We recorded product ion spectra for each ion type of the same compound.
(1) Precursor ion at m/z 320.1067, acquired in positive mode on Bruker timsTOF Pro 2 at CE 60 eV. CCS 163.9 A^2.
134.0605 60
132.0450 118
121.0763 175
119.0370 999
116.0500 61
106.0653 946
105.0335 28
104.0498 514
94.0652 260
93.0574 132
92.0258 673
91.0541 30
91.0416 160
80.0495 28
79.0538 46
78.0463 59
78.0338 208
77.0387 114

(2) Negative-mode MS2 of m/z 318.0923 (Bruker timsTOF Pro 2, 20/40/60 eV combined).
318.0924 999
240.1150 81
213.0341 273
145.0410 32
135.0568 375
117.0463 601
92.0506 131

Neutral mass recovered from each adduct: 319.0994 from 320.1067 as [M+H]+; 319.0996 from 318.0923 as [M-H]-.
formula: C15H17N3O3S
fragments: from the [M+H]+ precursor, 119.0370 C7H5NO+, 106.0653 C7H8N+, 104.0498 C7H6N+, 94.0652 C6H8N+, 78.0338 C5H4N+
smiles: CS(=O)(=O)Nc1ccccc1C(=O)NCCc1ccccn1
name: 2-methanesulfonamido-N-[2-(pyridin-2-yl)ethyl]benzamide
